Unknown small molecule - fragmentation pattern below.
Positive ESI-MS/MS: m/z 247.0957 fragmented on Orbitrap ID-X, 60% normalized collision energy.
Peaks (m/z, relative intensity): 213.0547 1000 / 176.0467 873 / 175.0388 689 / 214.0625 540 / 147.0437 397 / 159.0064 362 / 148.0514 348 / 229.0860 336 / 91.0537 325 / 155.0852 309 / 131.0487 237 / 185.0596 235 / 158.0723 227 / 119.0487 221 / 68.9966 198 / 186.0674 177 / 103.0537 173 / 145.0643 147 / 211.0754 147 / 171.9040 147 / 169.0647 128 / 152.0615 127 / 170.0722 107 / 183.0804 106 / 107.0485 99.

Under [M+H]+, neutral M equals 247.0957 - 1.0073 = 246.0884 Da.
9 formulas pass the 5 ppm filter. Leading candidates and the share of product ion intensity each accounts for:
C8H15N4O3P +1.0 ppm, 70%
C7H11FN6O3 +3.1 ppm, 70%
C14H14O4 -3.2 ppm, 78%
C14H14O4 (-3.2 ppm, RDBE 8) gives the best fit to the product ions.
Observed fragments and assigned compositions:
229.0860 C14H13O3+, loss of water (H2O)
214.0625 C13H10O3+, loss of CH5O
213.0547 C13H9O3+, loss of CH6O
176.0467 C10H8O3+, loss of C4H7O
175.0388 C10H7O3+, loss of C4H8O
148.0514 C9H8O2+, loss of C5H7O2
147.0437 C9H7O2+, loss of C5H8O2
131.0487 C9H7O+, loss of C5H8O3
91.0537 C7H7+, loss of C7H8O4; benzyl/tropylium
Fragment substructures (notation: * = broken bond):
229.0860 *C1Cc2cc3ccc(=O)oc3cc2OC1(C)C
176.0467 *Cc1cc2ccc(=O)oc2cc1O*
175.0388 *Cc1cc2ccc(=O)oc2cc1O*
147.0437 *c1cc2ccc(=O)oc2cc1*
What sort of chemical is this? Pyranocoumarins
Has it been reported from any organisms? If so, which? Angelica gigas, Phlojodicarpus villosus
The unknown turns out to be Decursinol, (-)-; its formula is C14H14O4 and its SMILES is CC1(C)Oc2cc3oc(=O)ccc3cc2CC1O.
